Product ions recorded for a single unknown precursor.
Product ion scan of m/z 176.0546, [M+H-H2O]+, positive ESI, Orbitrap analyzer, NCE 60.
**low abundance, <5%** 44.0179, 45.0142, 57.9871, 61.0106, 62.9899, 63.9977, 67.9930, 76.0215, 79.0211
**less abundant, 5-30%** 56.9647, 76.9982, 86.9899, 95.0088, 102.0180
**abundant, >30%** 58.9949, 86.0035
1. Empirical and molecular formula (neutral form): C5H12BNO4S
2. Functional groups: carboxylic acid, primary amine, thioether
3. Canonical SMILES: NC(CSCCB(O)O)C(=O)O
4. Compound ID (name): S-(2-boronoethyl)-L-cysteine
